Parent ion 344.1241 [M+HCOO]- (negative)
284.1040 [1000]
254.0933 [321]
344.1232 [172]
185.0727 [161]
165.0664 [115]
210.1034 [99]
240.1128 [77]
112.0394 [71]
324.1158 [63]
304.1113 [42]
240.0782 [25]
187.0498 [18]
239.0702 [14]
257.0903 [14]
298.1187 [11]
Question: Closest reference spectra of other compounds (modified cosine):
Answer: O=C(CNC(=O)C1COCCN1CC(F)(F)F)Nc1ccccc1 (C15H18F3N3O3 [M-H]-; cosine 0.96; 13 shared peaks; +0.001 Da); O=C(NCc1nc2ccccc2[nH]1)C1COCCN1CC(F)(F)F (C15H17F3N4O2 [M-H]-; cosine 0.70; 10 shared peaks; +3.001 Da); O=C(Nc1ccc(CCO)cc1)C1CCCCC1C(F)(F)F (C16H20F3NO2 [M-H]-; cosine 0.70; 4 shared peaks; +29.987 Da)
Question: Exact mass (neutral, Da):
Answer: 299.1270
Question: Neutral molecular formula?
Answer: C16H17N3O3
Question: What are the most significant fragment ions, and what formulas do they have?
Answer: 284.1040 C15H14N3O3-; 254.0933 C14H12N3O2-; 240.1128 C14H14N3O-; 210.1034 C13H12N3-
Question: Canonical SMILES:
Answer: N(C(=O)c1c(C2CC2)cnn1C)c1ccc(C)c(C(=O)O)c1
Question: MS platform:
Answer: Bruker timsTOF Pro 2
Question: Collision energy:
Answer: 20 eV
Question: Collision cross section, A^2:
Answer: 175.8
